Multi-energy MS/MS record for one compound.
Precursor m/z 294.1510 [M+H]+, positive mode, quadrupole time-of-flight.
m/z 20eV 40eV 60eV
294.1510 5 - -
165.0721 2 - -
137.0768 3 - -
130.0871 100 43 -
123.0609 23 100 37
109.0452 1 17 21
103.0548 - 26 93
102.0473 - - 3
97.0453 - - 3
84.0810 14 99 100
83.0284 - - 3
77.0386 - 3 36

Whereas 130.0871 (C6H12NO2+) is the most intense fragment under gentle conditions, 84.0810 (C5H10N+) prevails under harsh ones.
Q: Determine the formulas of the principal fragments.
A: 130.0871 C6H12NO2+; 123.0609 C8H8F+; 109.0452 C7H6F+; 103.0548 C8H7+; 84.0810 C5H10N+; 77.0386 C6H5+
Q: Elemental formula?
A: C16H20FNO3
Q: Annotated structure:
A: CC(CC(=O)N1CCCCC1C(=O)O)c1ccccc1F
